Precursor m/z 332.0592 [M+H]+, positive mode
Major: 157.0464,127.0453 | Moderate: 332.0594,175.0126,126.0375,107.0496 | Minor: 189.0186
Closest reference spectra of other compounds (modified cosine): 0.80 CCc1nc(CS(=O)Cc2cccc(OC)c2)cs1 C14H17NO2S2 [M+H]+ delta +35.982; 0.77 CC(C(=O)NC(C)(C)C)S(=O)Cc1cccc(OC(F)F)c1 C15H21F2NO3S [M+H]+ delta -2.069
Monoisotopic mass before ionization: 331.0512
Best-fit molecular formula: C14H15F2NO2S2
Which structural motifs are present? benzene ring, thiazole
Candidate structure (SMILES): CCc1nc(CS(=O)Cc2ccc(OC(F)F)cc2)cs1
What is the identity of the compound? 4-({[4-(difluoromethoxy)phenyl]methanesulfinyl}methyl)-2-ethyl-1,3-thiazole
Instrument: Bruker timsTOF Pro 2
Energy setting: 20 eV
Collision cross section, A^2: 161.8
